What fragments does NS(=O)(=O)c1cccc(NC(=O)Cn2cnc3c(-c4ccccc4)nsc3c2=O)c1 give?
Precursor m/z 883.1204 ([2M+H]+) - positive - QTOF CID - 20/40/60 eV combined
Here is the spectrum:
213.0121|0.05
242.0382|0.31
272.0312|0.03
442.0640|1.00
CCS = 268.4
